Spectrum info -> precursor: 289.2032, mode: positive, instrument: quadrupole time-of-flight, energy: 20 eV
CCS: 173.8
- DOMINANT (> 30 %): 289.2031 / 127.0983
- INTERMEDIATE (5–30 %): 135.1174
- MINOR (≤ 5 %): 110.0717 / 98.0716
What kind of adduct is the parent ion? [M+H]+. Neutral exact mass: 288.1950. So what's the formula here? C16H24N4O. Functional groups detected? amide. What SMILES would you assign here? C12CC3CC(C1)CC(C3)C2C(=O)NCc1nncn1CC.
